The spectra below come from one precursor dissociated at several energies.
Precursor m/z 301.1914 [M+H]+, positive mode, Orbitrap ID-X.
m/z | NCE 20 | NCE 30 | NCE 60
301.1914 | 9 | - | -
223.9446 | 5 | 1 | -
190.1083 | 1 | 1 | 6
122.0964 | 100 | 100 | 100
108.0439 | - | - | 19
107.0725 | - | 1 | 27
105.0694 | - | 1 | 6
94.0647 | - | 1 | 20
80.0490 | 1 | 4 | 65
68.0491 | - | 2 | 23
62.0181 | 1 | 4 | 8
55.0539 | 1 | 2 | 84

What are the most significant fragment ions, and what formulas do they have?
122.0964 C8H12N+; 108.0439 C6H6NO+; 107.0725 C7H9N+; 94.0647 C6H8N+; 80.0490 C5H6N+; 68.0491 C4H6N+; 55.0539 C4H7+
Composition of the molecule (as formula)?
C18H24N2O2
Output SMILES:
CC(C)Oc1ccc(NC(=O)C(C(C)C)n2cccc2)cc1
